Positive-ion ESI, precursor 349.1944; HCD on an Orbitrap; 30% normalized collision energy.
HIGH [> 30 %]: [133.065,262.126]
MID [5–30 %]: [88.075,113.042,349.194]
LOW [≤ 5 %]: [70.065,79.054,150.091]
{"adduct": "[M+H]+", "precursor_ion": "C19H29N2O2S+", "fragments": "262.126 C15H20NOS+; 133.065 C9H9O+; 113.042 C6H9S+; 88.075 C4H10NO+", "formula": "C19H28N2O2S", "groups": "amide; tertiary amine; thioether; benzene ring; morpholine", "smiles": "Cc1ccc(C)c(C(=O)NCC2(N3CCOCC3)CCSCC2)c1", "name": "2,5-dimethyl-N-{[4-(morpholin-4-yl)thian-4-yl]methyl}benzamide"}
